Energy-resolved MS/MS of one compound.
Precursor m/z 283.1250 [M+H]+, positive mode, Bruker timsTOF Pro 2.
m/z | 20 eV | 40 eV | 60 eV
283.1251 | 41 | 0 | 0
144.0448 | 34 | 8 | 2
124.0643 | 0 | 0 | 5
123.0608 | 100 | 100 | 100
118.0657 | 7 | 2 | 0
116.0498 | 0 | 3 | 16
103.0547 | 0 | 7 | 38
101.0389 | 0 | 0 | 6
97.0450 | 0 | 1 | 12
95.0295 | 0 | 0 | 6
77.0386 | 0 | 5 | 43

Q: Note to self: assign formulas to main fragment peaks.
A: 144.0448 C9H6NO+, 123.0608 C8H8F+, 116.0498 C8H6N+, 103.0547 C8H7+, 97.0450 C6H6F+, 77.0386 C6H5+
Q: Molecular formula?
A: C17H15FN2O
Q: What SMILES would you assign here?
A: c1(CNC(=O)c2ccc3cc[nH]c3c2)ccc(F)c(C)c1
